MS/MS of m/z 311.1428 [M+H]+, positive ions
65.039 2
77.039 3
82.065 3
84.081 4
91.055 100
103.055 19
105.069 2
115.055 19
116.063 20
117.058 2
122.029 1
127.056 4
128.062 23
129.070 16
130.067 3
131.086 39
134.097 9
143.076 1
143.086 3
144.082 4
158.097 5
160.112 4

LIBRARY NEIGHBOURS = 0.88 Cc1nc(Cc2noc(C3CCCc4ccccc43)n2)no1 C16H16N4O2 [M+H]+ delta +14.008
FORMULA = C15H22N2O3S
FRAGMENTS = 134.097 C9H12N+; 131.086 C10H11+; 129.070 C10H9+; 128.062 C10H8+; 116.063 C9H8+; 115.055 C9H7+; 103.055 C8H7+; 91.055 C7H7+
DIAGNOSTIC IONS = 84.081 = tetrahydropyridinium (piperidine type)
RDBE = 6
GROUPS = amide; sulfonamide; benzene ring; piperidine
SMILES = O=S(=O)(CC)N1CCC(C(=O)NC)(c2ccccc2)CC1
INSTRUMENT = Bruker timsTOF Pro 2
COLLISION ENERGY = 60 eV
CCS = 167.0
